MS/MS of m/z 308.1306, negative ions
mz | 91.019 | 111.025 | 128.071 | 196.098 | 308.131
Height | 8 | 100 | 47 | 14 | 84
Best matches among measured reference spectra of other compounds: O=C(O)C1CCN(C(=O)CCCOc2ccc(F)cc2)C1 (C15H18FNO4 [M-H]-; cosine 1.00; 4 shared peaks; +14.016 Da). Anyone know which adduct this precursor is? [M-H]-. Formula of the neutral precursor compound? C16H20FNO4. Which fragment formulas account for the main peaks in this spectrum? 196.098 C10H14NO3-, 128.071 C6H10NO2-, 111.025 C6H4FO-, 91.019 C6H3O-. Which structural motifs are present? carboxylic acid; amide; benzene ring; pyrrolidine; aryl fluoride. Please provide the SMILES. CC1(C(=O)O)CCN(C(=O)CCCOc2ccc(F)cc2)C1. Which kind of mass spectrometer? Bruker timsTOF Pro 2. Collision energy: stepped 20/40/60 eV. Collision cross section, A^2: 172.2.
